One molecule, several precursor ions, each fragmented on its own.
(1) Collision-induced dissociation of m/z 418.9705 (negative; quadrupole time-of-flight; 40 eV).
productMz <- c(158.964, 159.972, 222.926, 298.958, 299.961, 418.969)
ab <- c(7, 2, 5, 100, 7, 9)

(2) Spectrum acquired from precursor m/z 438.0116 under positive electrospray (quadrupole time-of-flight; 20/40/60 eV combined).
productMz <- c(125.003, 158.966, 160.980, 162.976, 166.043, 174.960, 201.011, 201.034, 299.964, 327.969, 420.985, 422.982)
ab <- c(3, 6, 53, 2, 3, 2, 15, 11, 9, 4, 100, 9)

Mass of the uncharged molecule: 419.9778 from 418.9705 as [M-H]-, 419.9778 from 438.0116 as [M+NH4]+.
formula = C15H14Cl2N2O4S2
fragments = from the [M-H]- precursor, 222.926 C6H3Cl2NO2S-
smiles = O=S(=O)(Nc1cc(Cl)ccc1Cl)c1cccc(S(=O)(=O)NC2CC2)c1
